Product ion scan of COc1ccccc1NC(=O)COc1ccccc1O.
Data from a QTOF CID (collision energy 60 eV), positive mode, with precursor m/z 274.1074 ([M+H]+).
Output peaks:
DOMINANT (30-100%): [77.039, 80.050, 109.052, 120.045]
INTERMEDIATE (5-30%): [91.055, 92.050, 93.057, 95.049, 104.050, 106.065, 108.045, 134.061]
